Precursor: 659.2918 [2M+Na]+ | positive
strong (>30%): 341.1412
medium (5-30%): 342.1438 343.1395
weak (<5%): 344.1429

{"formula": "C16H22N4OS", "precursor_ion": "C32H44N8NaO2S2+", "fragments": "341.1412 C16H22N4NaOS+", "instrument": "Bruker timsTOF Pro 2", "collision_energy": "stepped 20/40/60 eV", "ccs": "255.5"}
